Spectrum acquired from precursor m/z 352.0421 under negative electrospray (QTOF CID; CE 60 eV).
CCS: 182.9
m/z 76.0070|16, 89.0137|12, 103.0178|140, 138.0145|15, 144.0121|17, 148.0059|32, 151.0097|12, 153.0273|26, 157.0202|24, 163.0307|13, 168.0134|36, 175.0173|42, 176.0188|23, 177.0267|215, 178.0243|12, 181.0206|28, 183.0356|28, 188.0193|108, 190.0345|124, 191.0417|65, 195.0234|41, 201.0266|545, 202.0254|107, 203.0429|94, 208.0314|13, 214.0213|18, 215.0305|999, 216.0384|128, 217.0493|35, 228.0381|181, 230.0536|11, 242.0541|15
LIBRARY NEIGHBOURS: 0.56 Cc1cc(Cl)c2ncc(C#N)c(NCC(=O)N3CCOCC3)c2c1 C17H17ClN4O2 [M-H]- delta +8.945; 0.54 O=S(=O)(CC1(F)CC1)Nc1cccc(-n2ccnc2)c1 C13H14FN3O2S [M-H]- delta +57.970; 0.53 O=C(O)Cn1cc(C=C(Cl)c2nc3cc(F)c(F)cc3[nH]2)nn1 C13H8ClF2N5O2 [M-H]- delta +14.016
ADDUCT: [M-H]-
NEUTRAL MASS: 353.0491
CANDIDATE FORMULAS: C8H18Cl2FN5O3S (+0.7 ppm), C14H10ClF2N5O2 (+0.8 ppm), C10H12FN3O10 (-3.7 ppm), C14H7N7O5 (-4.2 ppm), C10H16Cl2F3N3O3 (-7.7 ppm); 121 CHNOPSFCl formulas within 10 ppm
FORMULA: C14H10ClF2N5O2
PRECURSOR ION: C14H9ClF2N5O2-
FRAGMENTS: 177.0267 C9H3F2N2-
SMILES: COC(=O)Cn1cc(C=C(Cl)c2nc3cc(F)c(F)cc3[nH]2)nn1
